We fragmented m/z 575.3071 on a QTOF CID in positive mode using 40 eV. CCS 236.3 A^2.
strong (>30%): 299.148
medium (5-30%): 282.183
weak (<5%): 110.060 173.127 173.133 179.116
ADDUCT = [2M+Na]+
FORMULA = C14H20N4O2
SMILES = c1ncccc1NC(=O)NCCN1CCCCCC1=O
NAME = 1-[2-(2-oxoazepan-1-yl)ethyl]-3-(pyridin-3-yl)urea
